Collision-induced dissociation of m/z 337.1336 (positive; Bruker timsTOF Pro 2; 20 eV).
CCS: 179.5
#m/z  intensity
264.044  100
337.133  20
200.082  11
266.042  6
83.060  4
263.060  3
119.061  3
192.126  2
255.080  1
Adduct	[M+H]+
Neutral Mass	336.1256
Precursor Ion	C15H21N4O3S+
Fragments	264.044 C11H10N3O3S+, 263.060 C11H11N4O2S+, 83.060 C4H7N2+
Formula	C15H20N4O3S
Rdbe	8
Groups	amide; aniline nitrogen; sulfonamide; benzene ring; imidazole
Smiles	CCC(C)NC(=O)c1ccccc1NS(=O)(=O)c1cn(C)cn1
Name	N-(butan-2-yl)-2-(1-methyl-1H-imidazole-4-sulfonamido)benzamide
